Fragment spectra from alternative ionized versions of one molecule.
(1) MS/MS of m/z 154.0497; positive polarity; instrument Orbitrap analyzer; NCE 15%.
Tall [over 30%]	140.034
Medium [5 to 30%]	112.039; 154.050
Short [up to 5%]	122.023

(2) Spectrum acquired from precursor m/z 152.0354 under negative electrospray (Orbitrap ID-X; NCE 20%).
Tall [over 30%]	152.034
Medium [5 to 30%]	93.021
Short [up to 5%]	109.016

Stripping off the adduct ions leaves 153.0424 from 154.0497 as [M+H]+; 153.0427 from 152.0354 as [M-H]-.
{"formula": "C7H7NO3", "fragments": "from the [M+H]+ precursor, 140.034 C6H6NO3+, 122.023 C6H4NO2+, 112.039 C5H6NO2+", "smiles": "COC(=O)c1ccc(O)cn1"}
